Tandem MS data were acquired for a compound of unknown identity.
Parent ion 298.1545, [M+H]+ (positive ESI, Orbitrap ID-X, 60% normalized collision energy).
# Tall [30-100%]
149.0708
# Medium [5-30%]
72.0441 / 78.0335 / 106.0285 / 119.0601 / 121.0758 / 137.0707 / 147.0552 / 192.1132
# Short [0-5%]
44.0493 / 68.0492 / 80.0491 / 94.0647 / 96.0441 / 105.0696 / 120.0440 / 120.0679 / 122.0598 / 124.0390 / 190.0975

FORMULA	C17H19N3O2
SMILES	O1CCN(c2ccc(C(=O)N(C)C)cn2)Cc2ccccc21
